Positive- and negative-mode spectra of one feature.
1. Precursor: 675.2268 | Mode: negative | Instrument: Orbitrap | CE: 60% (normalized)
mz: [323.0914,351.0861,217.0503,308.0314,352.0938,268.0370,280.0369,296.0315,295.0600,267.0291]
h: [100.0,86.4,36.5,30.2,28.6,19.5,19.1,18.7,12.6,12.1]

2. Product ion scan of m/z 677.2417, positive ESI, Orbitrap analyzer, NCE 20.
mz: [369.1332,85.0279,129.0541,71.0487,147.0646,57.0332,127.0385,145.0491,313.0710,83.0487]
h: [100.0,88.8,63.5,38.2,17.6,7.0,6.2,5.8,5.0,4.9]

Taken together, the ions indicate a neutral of 676.2341 from 675.2268 as [M-H]-, 676.2344 from 677.2417 as [M+H]+.
formula	C33H40O15
fragments	from the [M+H]+ precursor, 369.1332 C21H21O6+; 147.0646 C6H11O4+; 129.0541 C6H9O3+; 85.0279 C4H5O2+; 71.0487 C4H7O+
class	Flavonoids / Flavonoid glycosides
smiles	c1cc(OC)ccc1-c1oc2c(CC=C(C)C)c(O)cc(O)c2c(=O)c1OC1OC(C)C(O)C(O)C1OC1OC(CO)C(O)C(O)C1O
name	Sagittatoside A
